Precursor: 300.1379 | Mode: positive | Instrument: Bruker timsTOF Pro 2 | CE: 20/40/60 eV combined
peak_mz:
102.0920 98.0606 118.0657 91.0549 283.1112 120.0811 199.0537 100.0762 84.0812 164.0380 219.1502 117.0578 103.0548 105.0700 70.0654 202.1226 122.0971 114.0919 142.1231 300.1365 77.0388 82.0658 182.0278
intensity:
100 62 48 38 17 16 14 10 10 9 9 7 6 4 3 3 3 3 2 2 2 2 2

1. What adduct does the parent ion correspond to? [M+H]+
2. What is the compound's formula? C13H21N3O3S
3. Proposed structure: CC1CN(S(=O)(=O)NCC(N)c2ccccc2)CCO1
